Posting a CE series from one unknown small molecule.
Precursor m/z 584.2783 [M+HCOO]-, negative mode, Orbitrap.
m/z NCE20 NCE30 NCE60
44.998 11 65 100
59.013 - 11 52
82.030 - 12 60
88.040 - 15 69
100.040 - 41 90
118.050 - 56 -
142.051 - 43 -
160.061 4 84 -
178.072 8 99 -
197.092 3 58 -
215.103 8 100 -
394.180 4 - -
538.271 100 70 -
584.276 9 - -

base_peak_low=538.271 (C21H40N5O11-); base_peak_high=44.998 (CHO2-)
Q: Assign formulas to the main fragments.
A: 538.271 C21H40N5O11-, 215.103 C9H15N2O4-, 197.092 C9H13N2O3-, 178.072 C6H12NO5-, 160.061 C6H10NO4-, 142.051 C6H8NO3-, 118.050 C4H8NO3-, 100.040 C4H6NO2-
Q: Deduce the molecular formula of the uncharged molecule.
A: C21H41N5O11
Q: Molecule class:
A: Organic oxygen compounds > Organooxygen compounds > Carbohydrates and carbohydrate conjugates
Q: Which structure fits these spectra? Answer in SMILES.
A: CNC1C(OC2OC(CO)C(N)C(O)C2O)OC2CC(N)C(OC3C(N)CC(N)C(O)C3O)OC2C1O
Q: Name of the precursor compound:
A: apramycin
Q: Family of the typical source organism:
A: Streptomycetaceae
